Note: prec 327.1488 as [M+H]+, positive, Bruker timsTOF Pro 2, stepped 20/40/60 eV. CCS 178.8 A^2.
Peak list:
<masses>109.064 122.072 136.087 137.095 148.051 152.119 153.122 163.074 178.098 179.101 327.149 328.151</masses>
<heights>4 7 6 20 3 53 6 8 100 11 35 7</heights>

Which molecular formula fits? C14H22N4O3S. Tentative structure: CC1(NC(=O)Nc2ccc(C(C)(C)C)nn2)CCS(=O)(=O)C1.
